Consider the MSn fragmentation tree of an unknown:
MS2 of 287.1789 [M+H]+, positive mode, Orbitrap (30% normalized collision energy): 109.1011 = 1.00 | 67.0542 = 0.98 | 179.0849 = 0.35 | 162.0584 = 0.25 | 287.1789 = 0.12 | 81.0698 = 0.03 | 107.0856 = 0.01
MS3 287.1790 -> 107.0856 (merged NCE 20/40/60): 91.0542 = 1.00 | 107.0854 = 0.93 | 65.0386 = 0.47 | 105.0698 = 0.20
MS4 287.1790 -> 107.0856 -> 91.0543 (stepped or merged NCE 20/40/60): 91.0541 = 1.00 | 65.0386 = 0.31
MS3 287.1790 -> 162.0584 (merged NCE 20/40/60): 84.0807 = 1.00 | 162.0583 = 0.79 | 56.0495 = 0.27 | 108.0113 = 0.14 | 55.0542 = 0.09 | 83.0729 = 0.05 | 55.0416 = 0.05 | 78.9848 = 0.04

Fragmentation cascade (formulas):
C14H27N2O2S+ -(C6H16N2O2S)-> C8H11+ -(CH4)-> C7H7+
C14H27N2O2S+ -(C8H15N)-> C6H12NO2S+
{"formula": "C14H26N2O2S", "smiles": "CS(=O)(=O)N1CCCC(NC2CCC23CCCC3)C1"}
